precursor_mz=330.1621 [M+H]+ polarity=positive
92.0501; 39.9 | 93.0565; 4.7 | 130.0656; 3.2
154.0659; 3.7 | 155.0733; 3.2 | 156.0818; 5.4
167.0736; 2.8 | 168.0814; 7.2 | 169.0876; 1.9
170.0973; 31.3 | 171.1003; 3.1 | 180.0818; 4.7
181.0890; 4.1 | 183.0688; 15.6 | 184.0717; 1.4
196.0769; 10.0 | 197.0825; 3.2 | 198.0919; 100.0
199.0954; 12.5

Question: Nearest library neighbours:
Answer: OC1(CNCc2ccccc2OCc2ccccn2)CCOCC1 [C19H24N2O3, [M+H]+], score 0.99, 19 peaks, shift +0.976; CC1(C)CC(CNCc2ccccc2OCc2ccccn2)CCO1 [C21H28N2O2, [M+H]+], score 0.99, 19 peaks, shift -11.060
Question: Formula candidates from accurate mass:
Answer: C18H20FN3O2 (+2.6 ppm), C13H29ClNO4P (+7.7 ppm), C16H28NO2PS (-9.2 ppm), C11H25FN3O5P (+9.8 ppm); 42 CHNOPSFCl formulas within 10 ppm
Question: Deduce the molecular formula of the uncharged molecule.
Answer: C18H20FN3O2
Question: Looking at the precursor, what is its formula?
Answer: C18H21FN3O2+
Question: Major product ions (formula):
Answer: 181.0890 C13H11N+, 180.0818 C10H11FNO+, 168.0814 C9H11FNO+
Question: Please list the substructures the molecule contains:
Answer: amide; tertiary amine; benzene ring; pyridine; pyrrolidine
Question: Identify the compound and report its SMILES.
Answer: NC(=O)C1CC(F)CN1Cc1ccccc1OCc1ccccn1
Question: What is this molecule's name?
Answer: (2S,4R)-4-fluoro-1-({2-[(pyridin-2-yl)methoxy]phenyl}methyl)pyrrolidine-2-carboxamide
Question: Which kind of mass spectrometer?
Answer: Bruker timsTOF Pro 2
Question: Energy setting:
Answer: 40 eV
Question: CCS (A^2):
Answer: 168.2
